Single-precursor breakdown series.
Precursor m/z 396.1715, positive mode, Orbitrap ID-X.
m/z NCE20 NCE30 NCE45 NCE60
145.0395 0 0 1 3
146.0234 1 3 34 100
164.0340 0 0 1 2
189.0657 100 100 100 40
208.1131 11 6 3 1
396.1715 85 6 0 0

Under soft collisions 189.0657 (C10H9N2O2+) leads; under hard collisions 146.0234 (C8H4NO2+) leads.
In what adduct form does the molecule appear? [M+H]+. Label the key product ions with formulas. 208.1131 C12H15FNO+; 189.0657 C10H9N2O2+; 146.0234 C8H4NO2+. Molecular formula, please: C22H22FN3O3. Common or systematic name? Ketanserin. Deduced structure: O=C(c1ccc(F)cc1)C1CCN(CCn2c(=O)[nH]c3ccccc3c2=O)CC1.
